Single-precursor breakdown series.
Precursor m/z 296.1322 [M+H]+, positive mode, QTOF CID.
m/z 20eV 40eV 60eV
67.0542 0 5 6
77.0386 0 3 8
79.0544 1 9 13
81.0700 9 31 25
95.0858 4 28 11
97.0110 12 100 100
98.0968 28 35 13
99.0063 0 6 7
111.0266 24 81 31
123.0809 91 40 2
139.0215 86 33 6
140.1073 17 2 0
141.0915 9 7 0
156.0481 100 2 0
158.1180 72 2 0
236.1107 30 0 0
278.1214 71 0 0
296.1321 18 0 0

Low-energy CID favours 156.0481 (C7H10NOS+), whereas high-energy CID favours 97.0110 (C5H5S+).
Which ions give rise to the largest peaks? 278.1214 C15H20NO2S+; 236.1107 C13H18NOS+; 158.1180 C8H16NO2+; 156.0481 C7H10NOS+; 140.1073 C8H14NO+; 139.0215 C7H7OS+; 123.0809 C8H11O+; 111.0266 C6H7S+. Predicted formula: C15H21NO3S. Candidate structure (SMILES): s1ccc(CCC(=O)NC2(CC(=O)O)CCCCC2)c1.
